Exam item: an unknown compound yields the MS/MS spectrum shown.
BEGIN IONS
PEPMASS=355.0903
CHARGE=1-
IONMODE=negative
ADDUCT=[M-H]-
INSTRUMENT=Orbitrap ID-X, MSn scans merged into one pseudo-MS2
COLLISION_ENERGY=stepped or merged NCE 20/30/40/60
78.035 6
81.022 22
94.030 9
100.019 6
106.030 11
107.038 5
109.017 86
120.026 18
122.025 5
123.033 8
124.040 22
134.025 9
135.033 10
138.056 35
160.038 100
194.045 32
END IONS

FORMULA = C16H15F3N2O4
SMILES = COc1cn(CC(=O)Nc2cccc(C(F)(F)F)c2)c(CO)cc1=O
